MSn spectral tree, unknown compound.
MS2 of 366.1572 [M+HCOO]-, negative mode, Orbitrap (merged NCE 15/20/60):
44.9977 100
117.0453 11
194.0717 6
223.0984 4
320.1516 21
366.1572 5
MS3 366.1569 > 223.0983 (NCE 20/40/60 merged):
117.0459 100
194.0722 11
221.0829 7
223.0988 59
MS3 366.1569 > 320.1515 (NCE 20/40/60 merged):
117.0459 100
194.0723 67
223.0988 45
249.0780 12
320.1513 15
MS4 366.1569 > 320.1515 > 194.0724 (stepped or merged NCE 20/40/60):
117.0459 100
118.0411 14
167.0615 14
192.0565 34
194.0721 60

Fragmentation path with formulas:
C19H20N5O3- -(C6H9NO3)-> C13H11N4-
C19H20N5O3- -(CH2O2)-> C18H18N5O- -(C6H10N2O)-> C12H8N3-
{"formula": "C18H19N5O", "smiles": "O=C(NCc1ccc(-n2cnc3ccccc32)nc1)NC1CCC1"}
